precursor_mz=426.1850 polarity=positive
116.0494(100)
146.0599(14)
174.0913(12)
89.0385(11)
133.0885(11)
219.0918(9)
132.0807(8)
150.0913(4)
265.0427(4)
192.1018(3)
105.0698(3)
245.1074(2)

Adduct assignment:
[M+H]+
MONOISOTOPIC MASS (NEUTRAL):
425.1773
Formula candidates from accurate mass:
C23H27N3O3S (+1.0 ppm), C21H29F2N3S2 (+1.5 ppm), C12H28Cl2F3N9 (-4.6 ppm); 73 CHNOPSFCl formulas within 5 ppm
Top-ranked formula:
C23H27N3O3S
What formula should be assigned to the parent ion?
C23H28N3O3S+
Which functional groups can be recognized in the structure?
amide; nitrile; sulfonamide; benzene ring
In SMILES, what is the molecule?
CC(=O)N1CCCc2ccc(S(=O)(=O)N(Cc3ccc(C#N)cc3)CC(C)C)cc21
Which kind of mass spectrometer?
Orbitrap ID-X
CE:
60% (normalized)
